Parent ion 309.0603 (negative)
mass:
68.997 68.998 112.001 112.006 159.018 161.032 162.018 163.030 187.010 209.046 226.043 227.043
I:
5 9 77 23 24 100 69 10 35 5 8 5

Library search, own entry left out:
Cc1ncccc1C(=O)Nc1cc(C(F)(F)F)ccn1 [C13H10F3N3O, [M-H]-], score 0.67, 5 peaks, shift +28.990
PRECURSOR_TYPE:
[M-H]-
Proposed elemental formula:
C13H9F3N4O2
Detected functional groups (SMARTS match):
amide; pyridine; trifluoromethyl
Which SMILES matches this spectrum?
N(C(=O)c1ccc(C(N)=O)cn1)c1cc(C(F)(F)F)ccn1
Identify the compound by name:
N2-[4-(trifluoromethyl)pyridin-2-yl]pyridine-2,5-dicarboxamide
Which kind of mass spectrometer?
Bruker timsTOF Pro 2
Collision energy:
60 eV
CCS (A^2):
169.2
